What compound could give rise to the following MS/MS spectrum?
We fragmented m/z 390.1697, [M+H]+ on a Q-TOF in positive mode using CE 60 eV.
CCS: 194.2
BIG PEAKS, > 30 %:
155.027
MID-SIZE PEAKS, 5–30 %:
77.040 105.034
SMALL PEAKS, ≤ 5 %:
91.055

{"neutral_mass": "389.1619", "precursor_ion": "C19H25ClN5O2+", "fragments": "155.027 C8H8ClO+, 105.034 C7H5O+, 77.040 C6H5+", "diagnostic_ions": "77.040 = phenyl", "formula": "C19H24ClN5O2", "rdbe": "10", "groups": "amide; methoxy; secondary amine; aniline nitrogen; benzene ring; pyrrolidine; pyrimidine", "smiles": "COc1ccc(CNC2CCN(c3nc(C(N)=O)nc(C)c3C)C2)cc1Cl"}
